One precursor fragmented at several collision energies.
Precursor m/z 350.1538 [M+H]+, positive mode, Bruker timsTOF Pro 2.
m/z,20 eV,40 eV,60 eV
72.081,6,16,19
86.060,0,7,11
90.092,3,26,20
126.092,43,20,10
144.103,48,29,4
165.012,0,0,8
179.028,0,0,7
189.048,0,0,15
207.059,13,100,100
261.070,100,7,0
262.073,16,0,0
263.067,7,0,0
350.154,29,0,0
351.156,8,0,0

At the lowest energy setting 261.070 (C13H13N2O2S+) is the base peak; at the highest, 207.059 (C10H11N2OS+) is.
fragments	261.070 C13H13N2O2S+, 207.059 C10H11N2OS+, 189.048 C10H9N2S+, 144.103 C7H14NO2+, 126.092 C7H12NO+, 90.092 C4H12NO+, 86.060 C4H8NO+, 72.081 C4H10N+
formula	C17H23N3O3S
smiles	CC(CO)N(C)C(=O)CCn1cnc2sc3c(c2c1=O)CCCC3
